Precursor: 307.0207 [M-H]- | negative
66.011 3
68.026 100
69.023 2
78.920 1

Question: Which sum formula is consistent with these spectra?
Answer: C12H13BrN4O
Question: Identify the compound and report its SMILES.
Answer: CC(CC(=O)Nc1ccc(Br)cc1)n1cncn1
Question: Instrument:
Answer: Bruker timsTOF Pro 2
Question: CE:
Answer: 60 eV
Question: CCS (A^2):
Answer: 163.2
